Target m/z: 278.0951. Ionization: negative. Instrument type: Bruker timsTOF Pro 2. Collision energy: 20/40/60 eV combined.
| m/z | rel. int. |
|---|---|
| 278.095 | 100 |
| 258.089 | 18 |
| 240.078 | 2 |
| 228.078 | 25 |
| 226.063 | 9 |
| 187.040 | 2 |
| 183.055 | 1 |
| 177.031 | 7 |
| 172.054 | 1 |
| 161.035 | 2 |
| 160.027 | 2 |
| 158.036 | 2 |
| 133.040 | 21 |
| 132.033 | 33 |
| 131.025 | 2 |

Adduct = [M-H]-
Formula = C13H14FN3O3
Smiles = C(=O)(c1ccc2[nH]c(=O)[nH]c2c1)N1CC(F)CC1CO
Name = 5-[(2S,4S)-4-fluoro-2-(hydroxymethyl)pyrrolidine-1-carbonyl]-2,3-dihydro-1H-1,3-benzodiazol-2-one
